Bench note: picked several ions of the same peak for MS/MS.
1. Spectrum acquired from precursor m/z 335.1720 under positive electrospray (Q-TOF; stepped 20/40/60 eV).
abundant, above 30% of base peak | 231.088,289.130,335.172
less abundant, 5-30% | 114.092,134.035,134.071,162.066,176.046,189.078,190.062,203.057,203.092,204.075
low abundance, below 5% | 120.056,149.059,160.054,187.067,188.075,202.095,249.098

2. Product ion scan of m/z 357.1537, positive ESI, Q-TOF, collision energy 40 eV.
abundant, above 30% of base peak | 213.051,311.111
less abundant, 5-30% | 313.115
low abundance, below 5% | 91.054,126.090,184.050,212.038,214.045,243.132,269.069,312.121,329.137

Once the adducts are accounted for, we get 334.1647 from 335.1720 as [M+H]+; 334.1645 from 357.1537 as [M+Na]+.
Formula: C16H22N4O4
Fragments: from the [M+H]+ precursor, 120.056 C6H6N3+, 114.092 C6H12NO+
Smiles: O=C(OCC)c1c(C)nn2c(=O)cc(CN3CCOCC3C)[nH]c12
